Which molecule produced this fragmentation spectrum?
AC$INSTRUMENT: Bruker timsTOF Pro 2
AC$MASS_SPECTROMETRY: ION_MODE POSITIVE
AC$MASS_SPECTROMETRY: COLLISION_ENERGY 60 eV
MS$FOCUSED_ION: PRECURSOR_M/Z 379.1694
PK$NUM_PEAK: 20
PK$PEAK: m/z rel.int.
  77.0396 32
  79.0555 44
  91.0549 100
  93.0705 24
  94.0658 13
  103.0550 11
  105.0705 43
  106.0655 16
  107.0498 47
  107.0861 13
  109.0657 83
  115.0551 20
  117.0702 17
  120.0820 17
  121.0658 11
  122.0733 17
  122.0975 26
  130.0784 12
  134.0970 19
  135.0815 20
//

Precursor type [M+H]+; M(neutral) = 379.1694 - 1.0073 = 378.1621 Da.
Accurate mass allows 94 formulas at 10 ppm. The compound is C19H26N2O4S (+2.1 ppm, 8 rings plus double bonds).
Assigned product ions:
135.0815 C9H11O+, loss of C10H16N2O3S
122.0975 C8H12N+, loss of C11H15NO4S
109.0657 C7H9O+, loss of C12H18N2O3S
107.0498 C7H7O+, loss of C12H20N2O3S
105.0705 C8H9+, loss of C11H18N2O4S
93.0705 C7H9+, loss of C12H18N2O4S
91.0549 C7H7+, loss of C12H20N2O4S
79.0555 C6H7+, loss of C13H20N2O4S
77.0396 C6H5+, loss of C13H22N2O4S; phenyl
Fragment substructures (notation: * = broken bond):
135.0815 *CCC(*)c1ccc(CC)o1
109.0657 *C(*)c1ccc(CC)o1
79.0555 *c1ccc(*)cc1
77.0396 *c1ccc(*)cc1
Verdict: CCc1ccc(C2CCCCN2CCOc2ccc(S(N)(=O)=O)cc2)o1 (formula C19H26N2O4S).
